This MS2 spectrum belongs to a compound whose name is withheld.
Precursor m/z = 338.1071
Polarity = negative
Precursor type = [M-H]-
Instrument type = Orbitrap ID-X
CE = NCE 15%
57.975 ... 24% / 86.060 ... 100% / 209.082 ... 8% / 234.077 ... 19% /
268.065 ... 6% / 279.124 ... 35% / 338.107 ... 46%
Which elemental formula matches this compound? C17H17N5OS. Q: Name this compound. N-butyryl-N'-(2-phenyl-2H-1,2,3-benzotriazol-5-yl)thiourea. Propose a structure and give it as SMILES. CCCC(=O)NC(=S)Nc1ccc2nn(-c3ccccc3)nc2c1.
